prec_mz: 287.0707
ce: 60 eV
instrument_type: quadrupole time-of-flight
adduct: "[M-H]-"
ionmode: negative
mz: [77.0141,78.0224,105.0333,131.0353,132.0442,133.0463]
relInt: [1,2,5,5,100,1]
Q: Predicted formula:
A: C14H13ClN4O
Q: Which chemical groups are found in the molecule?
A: methoxy, benzene ring, pyridine, pyrazole, aryl chloride
Q: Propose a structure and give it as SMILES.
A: COc1cc(CNc2cnc3[nH]ncc3c2)ccc1Cl
Q: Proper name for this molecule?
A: N-[(4-chloro-3-methoxyphenyl)methyl]-1H-pyrazolo[3,4-b]pyridin-5-amine
